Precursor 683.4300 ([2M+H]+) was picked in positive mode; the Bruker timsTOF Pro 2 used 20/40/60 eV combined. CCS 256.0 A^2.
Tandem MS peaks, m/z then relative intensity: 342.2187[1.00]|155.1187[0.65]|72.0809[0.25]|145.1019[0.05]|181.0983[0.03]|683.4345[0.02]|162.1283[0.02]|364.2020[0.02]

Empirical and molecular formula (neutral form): C20H27N3O2. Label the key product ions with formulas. 342.2187 C20H28N3O2+, 155.1187 C8H15N2O+, 72.0809 C4H10N+. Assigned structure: O=C(NCCC1Cc2ccccc2C1)NCC1CC(=O)N(C2CC2)C1.
